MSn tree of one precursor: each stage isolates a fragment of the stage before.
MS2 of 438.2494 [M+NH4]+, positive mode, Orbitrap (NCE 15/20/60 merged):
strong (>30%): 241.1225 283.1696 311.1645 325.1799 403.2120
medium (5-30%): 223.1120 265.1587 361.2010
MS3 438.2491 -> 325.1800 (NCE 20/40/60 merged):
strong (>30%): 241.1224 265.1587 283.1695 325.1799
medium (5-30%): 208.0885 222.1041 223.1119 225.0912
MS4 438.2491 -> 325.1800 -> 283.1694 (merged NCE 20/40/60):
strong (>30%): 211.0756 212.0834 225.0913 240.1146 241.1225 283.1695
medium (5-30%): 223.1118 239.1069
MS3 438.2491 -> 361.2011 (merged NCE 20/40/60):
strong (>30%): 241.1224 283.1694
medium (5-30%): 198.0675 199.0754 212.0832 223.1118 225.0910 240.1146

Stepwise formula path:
C23H36NO7+ -(C2H11NO4)-> C21H25O3+ -(C2H2O)-> C19H23O2+
C23H36NO7+ -(C2H7NO2)-> C21H29O5+
1. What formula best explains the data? C23H32O7
2. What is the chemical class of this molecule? Lipids and lipid-like molecules > Prenol lipids > Diterpenoids
3. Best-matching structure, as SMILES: COC(=O)C1(C)CCC(O)C2(C)c3cc(O)c(C(C)C)cc3C(O)C(OC(C)=O)C12
